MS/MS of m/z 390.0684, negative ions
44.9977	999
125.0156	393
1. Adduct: [M+HCOO]-
2. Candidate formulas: C17H16ClN3OS (-0.2 ppm), C10H16FNO11 (-1.6 ppm), C13H17FN3O3PS (-3.0 ppm), C7H16F5N5OS2 (-4.2 ppm), C12H11ClF3N7 (-4.2 ppm); 46 CHNOPSFCl formulas within 5 ppm
3. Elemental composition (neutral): C17H16ClN3OS
4. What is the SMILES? Cn1nc(-c2cccs2)cc1CNC(=O)Cc1ccccc1Cl
5. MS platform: Orbitrap ID-X
6. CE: NCE 60
